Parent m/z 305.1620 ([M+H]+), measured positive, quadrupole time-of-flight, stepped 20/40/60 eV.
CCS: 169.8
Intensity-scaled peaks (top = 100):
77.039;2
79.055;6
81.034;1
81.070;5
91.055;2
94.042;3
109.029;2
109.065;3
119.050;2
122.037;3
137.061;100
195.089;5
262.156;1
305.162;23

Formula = C15H20N4O3
Smiles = CC(C)c1occc1C(=O)N1CCCC(c2nnc(N)o2)C1
